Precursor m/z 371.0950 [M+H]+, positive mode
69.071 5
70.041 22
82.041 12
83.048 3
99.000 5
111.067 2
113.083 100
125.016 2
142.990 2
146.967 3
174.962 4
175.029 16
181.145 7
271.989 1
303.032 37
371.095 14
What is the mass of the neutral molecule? 370.0866. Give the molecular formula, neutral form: C15H19ClN4O3S. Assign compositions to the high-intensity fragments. 303.032 C10H12ClN4O3S+, 174.962 C6H4ClO2S+, 146.967 C5H4ClOS+, 113.083 C4H9N4+, 99.000 C5H4Cl+, 82.041 C3H4N3+, 70.041 C2H4N3+, 69.071 C5H9+. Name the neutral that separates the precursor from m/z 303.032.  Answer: C5H8. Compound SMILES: CN(Cc1nnc[nH]1)S(=O)(=O)c1cc(Cl)ccc1OCCC1CC1. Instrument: Bruker timsTOF Pro 2. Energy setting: 20/40/60 eV combined.
